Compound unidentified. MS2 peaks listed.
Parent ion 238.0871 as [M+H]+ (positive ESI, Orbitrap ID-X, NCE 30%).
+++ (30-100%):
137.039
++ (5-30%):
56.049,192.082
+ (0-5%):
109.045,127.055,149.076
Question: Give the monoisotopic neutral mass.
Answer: 237.0801
Question: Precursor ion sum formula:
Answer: C12H13FNO3+
Question: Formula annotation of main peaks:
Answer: 192.082 C11H11FNO+, 137.039 C8H6FO+, 56.049 C3H6N+
Question: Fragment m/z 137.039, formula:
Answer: C8H6FO+
Question: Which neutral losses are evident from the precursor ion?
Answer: CH2O2 (formic acid (or H2O + CO)) to 192.082
Question: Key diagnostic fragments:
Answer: 109.045 = fluorobenzyl
Question: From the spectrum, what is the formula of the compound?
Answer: C12H12FNO3
Question: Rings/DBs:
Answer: 7
Question: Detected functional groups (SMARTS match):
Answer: carboxylic acid; amide; benzene ring; aryl fluoride
Question: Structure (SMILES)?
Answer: Cc1cc(F)cc(C(=O)NC2(C(=O)O)CC2)c1
